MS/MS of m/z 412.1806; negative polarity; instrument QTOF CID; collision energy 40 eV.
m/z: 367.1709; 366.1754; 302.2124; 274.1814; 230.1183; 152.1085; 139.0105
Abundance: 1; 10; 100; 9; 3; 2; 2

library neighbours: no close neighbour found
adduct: [M+HCOO]-
formula: C19H29NO4S
neutral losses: CH2O2 (formic acid from the adduct) to 366.1754
rdbe: 6
smiles: CC(C)COc1ccc(C(C)(C)NC(=O)C2CCS(=O)(=O)CC2)cc1
